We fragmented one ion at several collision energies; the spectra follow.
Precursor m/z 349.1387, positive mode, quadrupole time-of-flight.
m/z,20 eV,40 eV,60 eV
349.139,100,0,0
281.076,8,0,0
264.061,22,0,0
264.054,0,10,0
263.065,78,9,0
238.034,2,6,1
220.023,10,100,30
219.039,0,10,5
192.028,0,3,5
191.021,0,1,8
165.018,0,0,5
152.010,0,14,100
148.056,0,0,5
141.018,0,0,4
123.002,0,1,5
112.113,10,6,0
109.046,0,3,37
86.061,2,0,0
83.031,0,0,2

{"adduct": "[M+H]+", "fragments": "263.065 C13H12FN2OS+; 220.023 C11H7FNOS+; 219.039 C11H8FN2S+; 112.113 C7H14N+; 109.046 C7H6F+", "formula": "C18H21FN2O2S", "smiles": "C(c1cccc(F)c1)c1nc(C(=O)N2CCOC(C)(C)C2C)cs1"}
